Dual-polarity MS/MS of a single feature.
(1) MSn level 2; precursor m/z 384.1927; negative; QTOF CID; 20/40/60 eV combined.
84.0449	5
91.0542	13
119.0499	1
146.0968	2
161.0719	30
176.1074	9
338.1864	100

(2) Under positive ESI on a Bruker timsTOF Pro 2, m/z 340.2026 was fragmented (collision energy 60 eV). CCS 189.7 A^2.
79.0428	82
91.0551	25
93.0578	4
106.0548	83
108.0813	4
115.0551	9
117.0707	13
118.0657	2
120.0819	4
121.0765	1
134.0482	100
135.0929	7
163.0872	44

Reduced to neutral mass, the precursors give 339.1945 from 384.1927 as [M+HCOO]-; 339.1953 from 340.2026 as [M+H]+.
1. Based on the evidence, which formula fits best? C20H25N3O2
2. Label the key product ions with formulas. from the [M+H]+ precursor, 163.0872 C9H11N2O+, 134.0482 C7H6N2O+, 106.0548 C6H6N2+, 91.0551 C7H7+, 79.0428 C5H5N+
3. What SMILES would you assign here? CCC(NC(=O)N1CCOC(Cc2ccccc2)C1)c1ccncc1
